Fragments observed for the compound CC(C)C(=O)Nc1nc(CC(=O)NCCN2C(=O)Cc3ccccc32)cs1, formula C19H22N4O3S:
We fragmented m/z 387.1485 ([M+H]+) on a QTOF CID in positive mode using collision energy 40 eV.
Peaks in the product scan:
113.018 26
115.033 4
132.082 18
141.013 96
143.010 6
159.092 8
160.077 100
177.103 22
183.059 17
184.057 5
211.054 8
317.107 5
CCS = 191.2
